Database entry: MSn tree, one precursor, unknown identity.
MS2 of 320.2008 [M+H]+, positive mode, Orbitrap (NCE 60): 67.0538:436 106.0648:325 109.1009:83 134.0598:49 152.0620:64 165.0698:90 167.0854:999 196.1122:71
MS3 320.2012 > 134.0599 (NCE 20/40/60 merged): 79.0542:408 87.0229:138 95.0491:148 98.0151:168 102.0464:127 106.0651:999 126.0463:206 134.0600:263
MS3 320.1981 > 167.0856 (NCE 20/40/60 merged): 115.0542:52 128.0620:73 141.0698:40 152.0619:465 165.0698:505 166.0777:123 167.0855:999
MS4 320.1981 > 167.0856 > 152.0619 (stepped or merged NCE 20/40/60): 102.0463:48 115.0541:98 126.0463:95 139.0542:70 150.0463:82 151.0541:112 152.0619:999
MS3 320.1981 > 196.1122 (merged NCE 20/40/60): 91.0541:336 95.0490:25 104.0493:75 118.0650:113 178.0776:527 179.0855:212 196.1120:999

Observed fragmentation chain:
C22H26NO+ -(C14H18)-> C8H8NO+
C22H26NO+ -(C9H15NO)-> C13H11+ -(CH3)-> C12H8+
C22H26NO+ -(C8H12O)-> C14H14N+
Composition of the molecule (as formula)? C22H25NO. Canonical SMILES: O=C(NCCC1=CCCCC1)C(c1ccccc1)c1ccccc1.
